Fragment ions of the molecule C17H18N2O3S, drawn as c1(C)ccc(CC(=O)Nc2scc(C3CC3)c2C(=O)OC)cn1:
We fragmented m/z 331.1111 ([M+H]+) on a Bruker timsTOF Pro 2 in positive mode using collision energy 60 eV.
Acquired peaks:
177.0669 23
164.0176 21
138.0384 28
136.0226 41
134.0609 346
133.0767 28
121.0115 28
107.0738 999
106.0661 744
92.0509 139
85.9710 22
80.0524 24
79.0555 112
77.0400 139
